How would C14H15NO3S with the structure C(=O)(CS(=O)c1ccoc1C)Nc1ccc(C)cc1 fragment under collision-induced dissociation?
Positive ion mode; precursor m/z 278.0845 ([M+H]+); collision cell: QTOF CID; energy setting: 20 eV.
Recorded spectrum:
dominant [30-100%]: m/z 108.081 134.061 138.038 148.076 149.084 154.033 180.048
intermediate [5-30%]: m/z 91.055 97.029 105.071 113.006 129.001 132.081 166.087 182.064 196.044 208.080
minor [0-5%]: m/z 81.034 152.054
CCS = 160.6
